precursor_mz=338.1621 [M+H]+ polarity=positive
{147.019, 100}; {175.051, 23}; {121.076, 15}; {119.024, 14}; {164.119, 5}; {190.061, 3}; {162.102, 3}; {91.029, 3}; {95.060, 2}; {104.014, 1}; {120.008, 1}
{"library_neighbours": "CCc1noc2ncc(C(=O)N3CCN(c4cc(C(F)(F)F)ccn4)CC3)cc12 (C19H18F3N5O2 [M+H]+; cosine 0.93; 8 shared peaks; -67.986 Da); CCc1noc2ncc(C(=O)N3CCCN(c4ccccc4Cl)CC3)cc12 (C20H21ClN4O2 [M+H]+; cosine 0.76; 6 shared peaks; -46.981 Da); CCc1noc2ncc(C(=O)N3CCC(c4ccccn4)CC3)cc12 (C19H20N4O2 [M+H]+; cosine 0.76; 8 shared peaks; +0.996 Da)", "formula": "C18H19N5O2", "smiles": "CCc1noc2ncc(C(=O)N3CCN(c4ccccn4)CC3)cc12", "instrument": "Bruker timsTOF Pro 2", "collision_energy": "40 eV", "ccs": "186.1"}
